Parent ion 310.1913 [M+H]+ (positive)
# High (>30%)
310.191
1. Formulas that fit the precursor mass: C19H23N3O (-0.3 ppm), C9H21F2N9O (+1.0 ppm), C11H25ClFN7 (-1.2 ppm), C12H20FN9 (+4.7 ppm); 7 CHNOPSFCl formulas within 5 ppm
2. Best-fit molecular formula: C19H23N3O
3. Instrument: Orbitrap ID-X
4. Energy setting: NCE 20%
